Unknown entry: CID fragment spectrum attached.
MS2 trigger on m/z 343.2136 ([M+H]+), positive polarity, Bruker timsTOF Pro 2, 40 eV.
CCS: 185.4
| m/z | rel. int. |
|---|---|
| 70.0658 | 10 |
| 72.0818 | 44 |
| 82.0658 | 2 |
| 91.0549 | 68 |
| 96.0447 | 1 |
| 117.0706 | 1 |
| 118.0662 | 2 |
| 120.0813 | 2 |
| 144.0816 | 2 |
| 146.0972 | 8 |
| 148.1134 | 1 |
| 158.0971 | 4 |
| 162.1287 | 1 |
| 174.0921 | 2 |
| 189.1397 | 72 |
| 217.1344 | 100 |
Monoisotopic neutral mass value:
342.2056
Precursor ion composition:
C19H27N4O2+
Which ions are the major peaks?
217.1344 C13H17N2O+, 189.1397 C12H17N2+, 91.0549 C7H7+
Q: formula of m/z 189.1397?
C12H17N2+
Loss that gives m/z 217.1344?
C6H10N2O
Anything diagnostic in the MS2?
91.0549 = benzyl/tropylium; 70.0658 = pyrrolinium (proline/pyrrolidine immonium)
Predicted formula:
C19H26N4O2
What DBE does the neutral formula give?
9
Detected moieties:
lactam, tertiary amine, benzene ring
Give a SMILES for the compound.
CN(Cc1noc(C(C)(C)C)n1)C1CCN(Cc2ccccc2)C1=O
